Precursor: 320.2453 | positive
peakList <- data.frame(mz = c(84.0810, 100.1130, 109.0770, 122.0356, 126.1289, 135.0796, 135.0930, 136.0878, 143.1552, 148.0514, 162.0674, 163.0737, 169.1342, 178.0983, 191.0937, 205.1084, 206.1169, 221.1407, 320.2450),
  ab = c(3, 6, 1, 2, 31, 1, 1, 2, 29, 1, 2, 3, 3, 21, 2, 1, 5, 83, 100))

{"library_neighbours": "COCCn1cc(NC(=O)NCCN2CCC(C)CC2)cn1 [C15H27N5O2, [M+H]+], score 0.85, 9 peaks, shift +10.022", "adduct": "[M+H]+", "formula": "C17H29N5O", "precursor_ion": "C17H30N5O+", "fragments": "221.1407 C11H17N4O+; 143.1552 C8H19N2+; 126.1289 C8H16N+", "diagnostic_ions": "84.0810 = tetrahydropyridinium (piperidine type)", "smiles": "CC1CCN(CCNC(=O)Nc2cnc(C(C)(C)C)nc2)CC1", "instrument": "Bruker timsTOF Pro 2", "collision_energy": "20/40/60 eV combined", "ccs": "191.3"}
